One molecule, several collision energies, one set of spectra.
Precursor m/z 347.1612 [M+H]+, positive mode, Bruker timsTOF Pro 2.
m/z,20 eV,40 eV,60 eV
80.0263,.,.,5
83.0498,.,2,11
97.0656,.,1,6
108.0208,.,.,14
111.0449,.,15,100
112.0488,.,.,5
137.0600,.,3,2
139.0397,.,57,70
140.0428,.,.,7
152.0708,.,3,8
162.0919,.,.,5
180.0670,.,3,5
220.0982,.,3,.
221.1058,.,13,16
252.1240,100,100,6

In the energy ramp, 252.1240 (C13H18NO4+) starts as the base peak and 111.0449 (C6H7O2+) ends as it.
Fragment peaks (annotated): 252.1240 C13H18NO4+; 139.0397 C7H7O3+; 111.0449 C6H7O2+; 108.0208 C6H4O2+; 83.0498 C5H7O+. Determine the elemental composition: C18H22N2O5. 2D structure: COCc1ccc(C(=O)N2CC(OC)CC2COc2cccnc2)o1. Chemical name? 3-{[(2S,4R)-4-methoxy-1-[5-(methoxymethyl)furan-2-carbonyl]pyrrolidin-2-yl]methoxy}pyridine.
